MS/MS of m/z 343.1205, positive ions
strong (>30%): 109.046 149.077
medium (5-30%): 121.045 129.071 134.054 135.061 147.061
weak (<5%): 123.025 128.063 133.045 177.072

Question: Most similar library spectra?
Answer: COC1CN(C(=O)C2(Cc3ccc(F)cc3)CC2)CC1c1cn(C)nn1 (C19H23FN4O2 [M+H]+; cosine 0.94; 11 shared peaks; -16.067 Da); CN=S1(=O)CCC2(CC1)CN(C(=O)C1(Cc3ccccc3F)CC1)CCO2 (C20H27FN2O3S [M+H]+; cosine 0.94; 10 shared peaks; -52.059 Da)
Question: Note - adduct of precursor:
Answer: [M+H]+
Question: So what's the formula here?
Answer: C17H15FN4O3
Question: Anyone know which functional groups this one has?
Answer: benzene ring, pyrimidine, aryl fluoride
Question: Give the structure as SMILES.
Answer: Cn1cc(-c2noc(C3(Cc4ccc(F)cc4)CC3)n2)c(=O)[nH]c1=O
Question: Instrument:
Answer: Bruker timsTOF Pro 2
Question: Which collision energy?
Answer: 40 eV
Question: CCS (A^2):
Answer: 176.0
